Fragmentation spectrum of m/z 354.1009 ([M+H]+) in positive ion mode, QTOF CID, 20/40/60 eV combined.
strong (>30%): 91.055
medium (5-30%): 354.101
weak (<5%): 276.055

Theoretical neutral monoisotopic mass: 353.0931
Which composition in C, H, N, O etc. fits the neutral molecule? C19H16ClN3O2
Which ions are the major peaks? 91.055 C7H7+
Canonical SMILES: O=C1CC(c2nc(-c3cccc(Cl)c3)no2)CN1Cc1ccccc1
